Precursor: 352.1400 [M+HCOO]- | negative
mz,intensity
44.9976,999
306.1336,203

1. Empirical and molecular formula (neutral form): C16H21NO5
2. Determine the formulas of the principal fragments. 306.1336 C16H20NO5-, 44.9976 CHO2-
3. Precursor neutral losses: CH2O2 (formic acid from the adduct) to 306.1336
4. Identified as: N-((1-(2-hydroxyethoxy)cyclopentyl)methyl)benzo[d][1,3]dioxole-5-carboxamide
5. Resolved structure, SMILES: O=C(NCC1(OCCO)CCCC1)c1ccc2c(c1)OCO2
6. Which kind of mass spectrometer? Orbitrap ID-X
7. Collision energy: 20% (normalized)
